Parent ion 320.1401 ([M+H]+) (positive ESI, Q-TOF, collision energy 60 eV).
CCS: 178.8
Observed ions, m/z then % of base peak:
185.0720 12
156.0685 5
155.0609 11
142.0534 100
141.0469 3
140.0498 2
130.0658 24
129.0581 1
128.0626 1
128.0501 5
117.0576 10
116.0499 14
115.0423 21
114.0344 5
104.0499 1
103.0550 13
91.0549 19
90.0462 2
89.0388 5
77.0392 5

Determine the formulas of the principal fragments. 185.0720 C11H9N2O+; 142.0534 C9H6N2+; 116.0499 C8H6N+; 115.0423 C8H5N+; 91.0549 C7H7+. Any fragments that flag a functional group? 77.0392 = phenyl. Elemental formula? C19H17N3O2. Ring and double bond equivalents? 13. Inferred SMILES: c1ccc(C)cc1-n1ccc(=O)c(C(=O)Nc2ccccc2C)n1. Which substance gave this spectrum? N-(2-methylphenyl)-1-(3-methylphenyl)-4-oxo-1,4-dihydropyridazine-3-carboxamide.
